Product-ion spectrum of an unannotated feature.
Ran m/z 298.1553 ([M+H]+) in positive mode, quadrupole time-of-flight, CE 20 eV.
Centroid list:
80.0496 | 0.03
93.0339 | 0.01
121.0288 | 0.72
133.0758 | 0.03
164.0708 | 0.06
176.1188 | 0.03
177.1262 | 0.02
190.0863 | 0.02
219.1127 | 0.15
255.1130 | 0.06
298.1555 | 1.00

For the [M+H]+ case the neutral comes to 298.1553 - 1.0073 = 297.1480 Da.
22 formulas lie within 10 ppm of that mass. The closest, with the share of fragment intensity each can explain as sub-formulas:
C9H21ClFN7O 0.0 ppm, 84%
C17H19N3O2 +1.0 ppm, 100%
C14H20FN3O3 -2.8 ppm, 95%
C15H24NO3P -4.6 ppm, 74%
C16H24ClNO2 -5.2 ppm, 73%
Top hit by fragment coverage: C17H19N3O2 [+1.0 ppm, RDBE 10]
Peak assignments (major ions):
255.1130 C15H15N2O2+, loss of C2H5N
219.1127 C12H15N2O2+, loss of C5H5N
176.1188 C10H14N3+, loss of C7H6O2
164.0708 C9H10NO2+, loss of C8H10N2
133.0758 C8H9N2+, loss of C9H11NO2
121.0288 C7H5O2+, loss of C10H15N3
Q: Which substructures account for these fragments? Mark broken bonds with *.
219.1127 *CN1CCN(C(=O)c2cccc(O)c2)CC1
176.1188 *N1CCN(Cc2ccncc2)CC1
121.0288 *C(=O)c1cccc(O)c1
Answer: C17H19N3O2, O=C(c1cccc(O)c1)N1CCN(Cc2ccncc2)CC1
